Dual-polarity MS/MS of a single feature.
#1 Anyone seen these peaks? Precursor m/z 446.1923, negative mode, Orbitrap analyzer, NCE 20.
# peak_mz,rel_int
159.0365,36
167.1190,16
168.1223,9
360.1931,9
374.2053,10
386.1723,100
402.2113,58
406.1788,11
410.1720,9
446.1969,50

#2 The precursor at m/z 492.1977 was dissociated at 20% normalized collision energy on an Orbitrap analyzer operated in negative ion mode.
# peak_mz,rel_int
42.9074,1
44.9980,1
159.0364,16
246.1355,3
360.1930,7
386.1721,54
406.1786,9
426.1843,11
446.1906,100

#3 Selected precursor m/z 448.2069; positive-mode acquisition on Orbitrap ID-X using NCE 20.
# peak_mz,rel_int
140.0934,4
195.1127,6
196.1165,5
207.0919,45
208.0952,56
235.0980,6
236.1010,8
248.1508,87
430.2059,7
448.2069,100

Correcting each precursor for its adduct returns 447.1996 from 446.1923 as [M-H]-; 447.1995 from 492.1977 as [M+HCOO]-; 447.1996 from 448.2069 as [M+H]+.
Formula: C21H24F3N7O
Fragments: from the [M+H]+ precursor, 248.1508 C12H18N5O+; 207.0919 C14H11N2+; 140.0934 C5H10N5+
Smiles: CNc1nc(C)nc(NC2CCCC(C(=O)NCc3ccc(C#N)cc3C(F)(F)F)C2)n1
